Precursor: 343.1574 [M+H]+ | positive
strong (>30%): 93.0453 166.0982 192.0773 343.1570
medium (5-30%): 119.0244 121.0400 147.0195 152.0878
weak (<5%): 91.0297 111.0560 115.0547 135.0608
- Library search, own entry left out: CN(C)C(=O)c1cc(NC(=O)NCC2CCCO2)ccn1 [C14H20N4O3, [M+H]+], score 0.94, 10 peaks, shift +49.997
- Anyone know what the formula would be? C18H19FN4O2
- Mass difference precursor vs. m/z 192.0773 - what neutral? C9H10FN
- SMILES: CN(C)C(=O)c1cc(NC(=O)NC2(c3ccccc3F)CC2)ccn1
- MS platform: Bruker timsTOF Pro 2
- CE: stepped 20/40/60 eV
- Collision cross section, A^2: 181.0
